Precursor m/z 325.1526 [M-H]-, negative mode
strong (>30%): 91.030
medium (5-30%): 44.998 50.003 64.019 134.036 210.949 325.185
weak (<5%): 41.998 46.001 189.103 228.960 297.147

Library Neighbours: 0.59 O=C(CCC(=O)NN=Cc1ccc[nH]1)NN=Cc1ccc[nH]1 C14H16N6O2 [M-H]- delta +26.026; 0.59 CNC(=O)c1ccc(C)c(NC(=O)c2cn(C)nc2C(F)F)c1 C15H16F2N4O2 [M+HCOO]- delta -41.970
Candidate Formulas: C15H18N8O (-1.5 ppm), C10H18F4N8 (+2.5 ppm), C14H22N4O5 (+2.6 ppm), C14H30O4S2 (+4.1 ppm), C19H25ClF2 (-4.3 ppm); 19 CHNOPSFCl formulas within 5 ppm
Formula: C15H18N8O
Smiles: C1C(c2cncn2C)C(NC(=O)c2ccn3nnnc3c2)CN1C
Instrument: Orbitrap ID-X
Collision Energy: 30% (normalized)
